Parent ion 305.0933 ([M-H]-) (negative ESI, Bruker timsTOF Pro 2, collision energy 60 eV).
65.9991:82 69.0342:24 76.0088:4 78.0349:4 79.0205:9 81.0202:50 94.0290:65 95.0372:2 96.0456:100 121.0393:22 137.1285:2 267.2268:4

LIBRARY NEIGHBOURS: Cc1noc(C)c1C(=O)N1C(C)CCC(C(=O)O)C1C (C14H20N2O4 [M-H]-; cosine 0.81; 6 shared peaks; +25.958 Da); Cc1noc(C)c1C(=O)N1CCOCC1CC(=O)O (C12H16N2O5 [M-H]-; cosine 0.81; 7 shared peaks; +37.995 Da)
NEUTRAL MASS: 306.1016
CANDIDATE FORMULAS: C15H18ClF3O (+2.4 ppm), C15H15FN2O4 (-3.3 ppm), C7H17ClF2N6O3 (-4.2 ppm), C11H19FN4OS2 (+7.0 ppm), C11H19N2O6P (+8.2 ppm); 54 CHNOPSFCl formulas within 10 ppm
FORMULA: C15H15FN2O4
RDBE: 9
SMILES: Cc1noc(C)c1C(=O)NCC(C(=O)O)c1ccc(F)cc1
